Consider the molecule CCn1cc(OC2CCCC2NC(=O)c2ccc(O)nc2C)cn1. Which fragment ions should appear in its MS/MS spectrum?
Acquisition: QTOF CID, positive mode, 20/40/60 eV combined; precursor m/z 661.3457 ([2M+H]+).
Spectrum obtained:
331.1769 100 C17H23N4O3+
196.1606 3
196.1456 23 C10H18N3O+
137.0454 5
